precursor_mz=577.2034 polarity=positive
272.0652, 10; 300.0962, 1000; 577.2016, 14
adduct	[2M+Na]+
neutral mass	277.1063
formula	C13H15N3O4
fragments	300.0962 C13H15N3NaO4+
rdbe	8
name	ethyl 1-methyl-3-(3-methylfuran-2-amido)-1H-pyrazole-4-carboxylate
smiles	CCOC(=O)c1cn(C)nc1NC(=O)c1occc1C
instrument	Bruker timsTOF Pro 2
collision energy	20/40/60 eV combined
ccs	247.1
